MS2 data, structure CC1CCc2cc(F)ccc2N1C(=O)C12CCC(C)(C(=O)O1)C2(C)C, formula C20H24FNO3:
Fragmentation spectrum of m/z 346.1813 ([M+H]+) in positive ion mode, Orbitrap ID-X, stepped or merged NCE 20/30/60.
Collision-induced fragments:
BIG PEAKS (30-100%):
192.0817 [C11H11FNO+] / 346.1804 [C20H25FNO3+] / 150.0346 [C8H5FNO+] / 164.0504 [C9H7FNO+] / 300.1757 [C19H23FNO+]
MID-SIZE PEAKS (5-30%):
164.0868 [C10H11FN+] / 109.1009 [C8H13+] / 136.0554 [C8H7FN+] / 97.1009 [C7H13+] / 83.0851 [C6H11+] / 55.0540 [C4H7+] / 328.1704 [C20H23FNO2+] / 150.0709 [C9H9FN+] / 67.0538 [C5H7+] / 107.0852 [C8H11+] / 218.0975 [C13H13FNO+] / 137.0960 [C9H13O+] / 247.1353
